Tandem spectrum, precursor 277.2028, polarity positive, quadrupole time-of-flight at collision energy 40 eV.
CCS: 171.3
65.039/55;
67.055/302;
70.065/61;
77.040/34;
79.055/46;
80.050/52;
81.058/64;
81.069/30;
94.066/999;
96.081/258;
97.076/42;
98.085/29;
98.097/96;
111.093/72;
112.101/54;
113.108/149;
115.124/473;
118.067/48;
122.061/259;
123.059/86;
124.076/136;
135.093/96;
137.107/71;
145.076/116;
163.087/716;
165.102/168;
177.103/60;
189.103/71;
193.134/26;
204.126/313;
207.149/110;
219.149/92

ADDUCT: [M+H]+
CANDIDATE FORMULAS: C15H24N4O (+1.9 ppm), C12H25FN4O2 (-2.3 ppm), C14H29ClN2O (-4.8 ppm), C14H28O5 (+6.7 ppm), C8H21FN10 (+7.4 ppm); 7 CHNOPSFCl formulas within 10 ppm
FORMULA: C15H24N4O
GROUPS: amide, secondary amine, piperazine, pyrimidine
SMILES: Cc1ncc(C(=O)N2CC(C)NC(C)C2)c(C(C)C)n1
